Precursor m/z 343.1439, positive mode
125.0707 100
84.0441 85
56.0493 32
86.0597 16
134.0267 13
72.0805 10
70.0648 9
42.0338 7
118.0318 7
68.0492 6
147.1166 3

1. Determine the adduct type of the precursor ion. [M+H]+
2. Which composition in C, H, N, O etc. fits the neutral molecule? C14H22N4O4S
3. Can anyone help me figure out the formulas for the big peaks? 134.0267 C4H8NO2S+; 125.0707 C6H9N2O+; 86.0597 C4H8NO+; 84.0441 C4H6NO+; 72.0805 C4H10N+; 70.0648 C4H8N+; 56.0493 C3H6N+; 42.0338 C2H4N+
4. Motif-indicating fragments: 70.0648 = pyrrolinium (proline/pyrrolidine immonium)
5. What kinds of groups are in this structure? sulfonamide, morpholine, pyrrolidine, pyrimidine
6. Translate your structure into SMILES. Cc1cc(OC2CCN(S(=O)(=O)N3CCOCC3)C2)nc(C)n1
7. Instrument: Orbitrap ID-X
8. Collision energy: NCE 60
